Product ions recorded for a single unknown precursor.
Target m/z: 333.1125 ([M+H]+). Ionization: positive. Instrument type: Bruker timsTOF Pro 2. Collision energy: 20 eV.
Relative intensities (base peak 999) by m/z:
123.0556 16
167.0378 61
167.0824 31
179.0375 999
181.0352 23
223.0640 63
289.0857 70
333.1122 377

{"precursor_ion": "C16H18ClN4O2+", "formula": "C16H17ClN4O2", "rdbe": "10", "groups": "alcohol, benzene ring, pyridine, imidazole, aryl chloride", "smiles": "Cn1c(CNc2ccc(OCCO)nc2)nc2cc(Cl)ccc21", "name": "2-[(5-{[(5-chloro-1-methyl-1H-1,3-benzodiazol-2-yl)methyl]amino}pyridin-2-yl)oxy]ethan-1-ol"}
